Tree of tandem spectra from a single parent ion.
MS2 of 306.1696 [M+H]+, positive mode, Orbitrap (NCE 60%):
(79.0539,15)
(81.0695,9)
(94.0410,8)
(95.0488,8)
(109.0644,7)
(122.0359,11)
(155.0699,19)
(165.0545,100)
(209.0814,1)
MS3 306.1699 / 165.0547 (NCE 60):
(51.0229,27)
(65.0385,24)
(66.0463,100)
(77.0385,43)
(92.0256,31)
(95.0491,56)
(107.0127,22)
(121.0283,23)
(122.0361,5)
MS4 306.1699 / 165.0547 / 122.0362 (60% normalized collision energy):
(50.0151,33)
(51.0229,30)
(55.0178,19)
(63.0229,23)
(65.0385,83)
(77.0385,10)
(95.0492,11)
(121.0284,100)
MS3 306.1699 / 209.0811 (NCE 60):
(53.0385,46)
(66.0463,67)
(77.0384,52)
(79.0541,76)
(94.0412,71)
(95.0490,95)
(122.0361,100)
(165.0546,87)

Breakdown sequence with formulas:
C17H24NO4+, minus C8H15NO gives C9H9O3+, minus C2H3O gives C7H6O2+
C17H24NO4+, minus C6H11N gives C11H13O4+
FORMULA: C17H23NO4
SMILES: COc1ccc(C(=O)N2CCOC3CCCCC32)cc1OC
